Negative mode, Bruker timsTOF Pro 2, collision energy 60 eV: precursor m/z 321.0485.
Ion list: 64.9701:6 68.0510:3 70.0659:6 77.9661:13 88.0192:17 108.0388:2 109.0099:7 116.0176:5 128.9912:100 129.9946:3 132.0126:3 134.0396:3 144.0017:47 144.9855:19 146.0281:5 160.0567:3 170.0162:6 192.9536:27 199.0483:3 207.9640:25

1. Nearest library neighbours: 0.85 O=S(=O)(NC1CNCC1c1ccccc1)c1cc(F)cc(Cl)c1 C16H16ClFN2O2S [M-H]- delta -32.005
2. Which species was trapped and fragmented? [M-H]-
3. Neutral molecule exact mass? 322.0554
4. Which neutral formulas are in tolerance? C12H16ClFN2O3S (+1.1 ppm), C12H14Cl2F2N4 (-1.8 ppm), C23H11Cl (+2.6 ppm), C11H14O11 (+6.7 ppm); 99 CHNOPSFCl formulas within 10 ppm
5. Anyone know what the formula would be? C12H16ClFN2O3S
6. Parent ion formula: C12H15ClFN2O3S-
7. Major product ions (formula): 207.9640 C6H4ClFNO2S-; 192.9536 C6H3ClFO2S-; 128.9912 C6H3ClF-
8. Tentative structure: NCC1(NS(=O)(=O)c2cc(F)cc(Cl)c2)CCOCC1
